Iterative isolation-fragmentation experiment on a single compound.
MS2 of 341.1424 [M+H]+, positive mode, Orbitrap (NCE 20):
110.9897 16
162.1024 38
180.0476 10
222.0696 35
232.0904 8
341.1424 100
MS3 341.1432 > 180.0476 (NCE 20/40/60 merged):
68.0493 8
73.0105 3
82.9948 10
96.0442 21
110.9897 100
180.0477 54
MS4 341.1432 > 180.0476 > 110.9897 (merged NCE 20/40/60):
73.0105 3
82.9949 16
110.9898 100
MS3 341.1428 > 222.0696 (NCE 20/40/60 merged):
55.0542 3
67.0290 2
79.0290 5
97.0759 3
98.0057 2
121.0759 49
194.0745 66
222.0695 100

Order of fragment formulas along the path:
C18H21N4OS+ -(C9H11N3)-> C9H10NOS+ -(C4H7N)-> C5H3OS+
From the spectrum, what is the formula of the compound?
C18H20N4OS
Annotation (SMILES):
CCCc1nc2cccnc2n1C1CCN(C(=O)c2ccsc2)C1
Give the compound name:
3-{2-PROPYL-3H-IMIDAZO[4,5-B]PYRIDIN-3-YL}-1-(THIOPHENE-3-CARBONYL)PYRROLIDINE
